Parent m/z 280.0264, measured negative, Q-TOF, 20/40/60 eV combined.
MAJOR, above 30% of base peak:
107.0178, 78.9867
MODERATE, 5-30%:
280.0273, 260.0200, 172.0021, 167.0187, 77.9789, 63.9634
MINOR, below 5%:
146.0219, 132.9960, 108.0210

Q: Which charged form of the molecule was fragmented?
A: [M-H]-
Q: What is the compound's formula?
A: C10H10F3NO3S
Q: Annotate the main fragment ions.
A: 260.0200 C10H8F2NO3S-, 172.0021 C7HF3NO-, 107.0178 C3H7O2S-, 78.9867 CH3O2S-, 63.9634 O2S-
Q: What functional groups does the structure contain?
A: amide, sulfone, benzene ring, aryl fluoride
Q: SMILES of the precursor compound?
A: CCS(=O)(=O)CC(=O)Nc1ccc(F)c(F)c1F
